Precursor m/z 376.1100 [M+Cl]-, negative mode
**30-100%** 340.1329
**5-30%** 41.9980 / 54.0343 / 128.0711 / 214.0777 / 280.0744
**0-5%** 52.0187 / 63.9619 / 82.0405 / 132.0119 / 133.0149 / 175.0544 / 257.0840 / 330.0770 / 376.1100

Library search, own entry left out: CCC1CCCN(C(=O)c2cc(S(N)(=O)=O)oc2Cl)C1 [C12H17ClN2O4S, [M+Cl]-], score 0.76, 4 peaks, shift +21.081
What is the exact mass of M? 341.1400
Candidate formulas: C16H16FN7O (+1.6 ppm), C17H24ClNO4 (+3.6 ppm), C19H15N7 (+5.0 ppm); 27 CHNOPSFCl formulas within 5 ppm
Suggest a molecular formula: C16H16FN7O
Annotated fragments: 340.1329 C16H15FN7O-; 280.0744 C13H7FN7-; 257.0840 C13H10FN4O-; 214.0777 C12H9FN3-; 54.0343 C3H4N-; 41.9980 CNO-
Diagnostic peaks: 41.9980 = cyanate
RDBE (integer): 12
Inferred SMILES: Cn1nncc1C(=O)NC1CCc2nnc(-c3ccc(F)cc3)n2C1
Instrument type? Orbitrap ID-X
Collision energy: merged NCE 15/20/60
